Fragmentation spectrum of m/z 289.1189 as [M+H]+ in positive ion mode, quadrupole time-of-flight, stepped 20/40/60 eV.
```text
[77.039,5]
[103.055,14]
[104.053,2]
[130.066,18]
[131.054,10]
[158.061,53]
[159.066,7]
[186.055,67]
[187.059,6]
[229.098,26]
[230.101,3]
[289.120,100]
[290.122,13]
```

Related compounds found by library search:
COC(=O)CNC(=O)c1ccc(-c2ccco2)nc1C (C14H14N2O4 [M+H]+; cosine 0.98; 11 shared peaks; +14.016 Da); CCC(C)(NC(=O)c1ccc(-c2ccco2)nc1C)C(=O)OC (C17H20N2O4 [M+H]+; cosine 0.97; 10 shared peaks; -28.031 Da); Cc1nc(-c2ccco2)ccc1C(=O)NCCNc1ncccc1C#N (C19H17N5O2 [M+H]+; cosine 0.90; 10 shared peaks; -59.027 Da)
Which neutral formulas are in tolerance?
C15H16N2O4 (+2.1 ppm), C10H17ClN6O2 (+5.1 ppm), C11H22ClFO5 (-8.2 ppm); 38 CHNOPSFCl formulas within 10 ppm
Formula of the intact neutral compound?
C15H16N2O4
Which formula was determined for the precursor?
C15H17N2O4+
Determine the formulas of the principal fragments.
229.098 C13H13N2O2+; 186.055 C11H8NO2+; 158.061 C10H8NO+
Please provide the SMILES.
COC(=O)C(C)NC(=O)c1ccc(-c2ccco2)nc1C
